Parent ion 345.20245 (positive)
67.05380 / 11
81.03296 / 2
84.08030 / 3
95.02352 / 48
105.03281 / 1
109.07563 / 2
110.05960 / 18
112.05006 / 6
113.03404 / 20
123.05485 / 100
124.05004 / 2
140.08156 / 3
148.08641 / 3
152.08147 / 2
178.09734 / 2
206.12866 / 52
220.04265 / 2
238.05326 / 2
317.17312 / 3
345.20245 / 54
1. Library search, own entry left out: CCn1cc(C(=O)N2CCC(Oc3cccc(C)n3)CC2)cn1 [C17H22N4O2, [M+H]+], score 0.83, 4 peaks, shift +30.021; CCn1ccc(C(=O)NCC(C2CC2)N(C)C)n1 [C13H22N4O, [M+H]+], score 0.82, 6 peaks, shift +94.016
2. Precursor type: [M+H]+
3. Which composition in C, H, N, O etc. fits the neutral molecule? C17H24N6O2
4. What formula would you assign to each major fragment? 206.12866 C11H16N3O+; 123.05485 C6H7N2O+; 110.05960 C6H8NO+; 95.02352 C4H3N2O+; 67.05380 C5H7+
5. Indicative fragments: 84.08030 = tetrahydropyridinium (piperidine type)
6. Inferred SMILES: CCOc1nccnc1NC1CCN(C(=O)c2ccnn2CC)CC1
7. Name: 3-ETHOXY-N-[1-(1-ETHYL-1H-PYRAZOLE-5-CARBONYL)PIPERIDIN-4-YL]PYRAZIN-2-AMINE
8. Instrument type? Orbitrap ID-X
9. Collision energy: merged NCE 20/30/60
